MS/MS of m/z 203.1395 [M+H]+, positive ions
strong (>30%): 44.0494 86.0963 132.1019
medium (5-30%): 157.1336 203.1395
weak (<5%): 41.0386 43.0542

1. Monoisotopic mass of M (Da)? 202.1317
2. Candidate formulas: C9H18N2O3 (+2.4 ppm)
3. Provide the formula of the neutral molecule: C9H18N2O3
4. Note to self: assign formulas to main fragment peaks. 132.1019 C6H14NO2+; 86.0963 C5H12N+; 44.0494 C2H6N+
5. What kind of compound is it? Carboxylic acids and derivatives / Amino acids, peptides, and analogues
6. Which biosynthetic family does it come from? Amino acids and Peptides / Small peptides
7. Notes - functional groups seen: carboxylic acid, amide, primary amine
8. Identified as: l-alanyl-l-leucine
9. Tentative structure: CC(C)CC(NC(=O)C(C)N)C(=O)O
10. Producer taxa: Streptomyces chrestomyceticus, Panax ginseng
11. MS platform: Orbitrap ID-X
12. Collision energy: NCE 15/20/60 merged
